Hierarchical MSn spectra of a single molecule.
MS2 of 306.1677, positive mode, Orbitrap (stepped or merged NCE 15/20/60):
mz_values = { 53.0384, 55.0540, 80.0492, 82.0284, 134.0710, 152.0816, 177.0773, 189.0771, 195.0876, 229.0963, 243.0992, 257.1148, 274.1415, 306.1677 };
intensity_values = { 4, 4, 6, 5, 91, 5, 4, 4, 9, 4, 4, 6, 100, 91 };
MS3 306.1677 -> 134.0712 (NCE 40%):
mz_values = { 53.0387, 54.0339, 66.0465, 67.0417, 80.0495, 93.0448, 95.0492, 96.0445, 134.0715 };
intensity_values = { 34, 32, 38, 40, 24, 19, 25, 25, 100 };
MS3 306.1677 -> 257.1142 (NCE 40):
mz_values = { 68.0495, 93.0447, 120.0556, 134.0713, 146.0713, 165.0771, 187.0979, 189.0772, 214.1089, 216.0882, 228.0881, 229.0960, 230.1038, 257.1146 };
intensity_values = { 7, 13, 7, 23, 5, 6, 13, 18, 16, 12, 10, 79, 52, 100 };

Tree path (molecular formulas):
C13H20N7O2+ -(C6H12N4O2)-> C7H8N3+
C13H20N7O2+ -(CH7NO)-> C12H13N6O+
adduct	[M+H]+
formula	C13H19N7O2
smiles	COCc1nc2n(n1)CC(NC(=O)Nc1cnn(C)c1)CC2
